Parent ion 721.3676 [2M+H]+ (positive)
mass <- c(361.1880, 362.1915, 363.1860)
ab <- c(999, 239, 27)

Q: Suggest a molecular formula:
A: C18H24N4O4
Q: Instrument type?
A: Bruker timsTOF Pro 2
Q: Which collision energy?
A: 20 eV
Q: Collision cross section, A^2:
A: 265.9
